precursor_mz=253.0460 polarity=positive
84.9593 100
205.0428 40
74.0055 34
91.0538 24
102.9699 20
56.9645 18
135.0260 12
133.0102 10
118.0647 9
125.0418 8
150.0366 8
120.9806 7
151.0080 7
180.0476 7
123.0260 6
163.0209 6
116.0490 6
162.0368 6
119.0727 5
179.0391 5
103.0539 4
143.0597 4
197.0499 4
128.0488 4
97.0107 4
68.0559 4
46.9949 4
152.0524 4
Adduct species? [M+H]+. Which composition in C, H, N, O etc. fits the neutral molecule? C11H12N2OS2. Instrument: Orbitrap ID-X. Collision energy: NCE 60%.
